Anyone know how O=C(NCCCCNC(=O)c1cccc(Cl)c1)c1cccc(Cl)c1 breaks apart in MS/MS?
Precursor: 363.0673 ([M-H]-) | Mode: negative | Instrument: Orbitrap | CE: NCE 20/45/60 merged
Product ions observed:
{41.9980, 0.45} {154.0057, 0.31}
{208.0526, 0.04} {363.0662, 1.00}
